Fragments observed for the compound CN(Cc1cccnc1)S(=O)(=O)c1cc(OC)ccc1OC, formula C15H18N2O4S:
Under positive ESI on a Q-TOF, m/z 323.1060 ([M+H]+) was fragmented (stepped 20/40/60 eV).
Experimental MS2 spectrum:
**TALL** 107.0614 / 121.0769 / 323.1063
**MEDIUM** 79.0427 / 80.0504 / 92.0506 / 93.0582 / 94.0660 / 229.1102
**SHORT** 137.0602
Collision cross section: 176.4
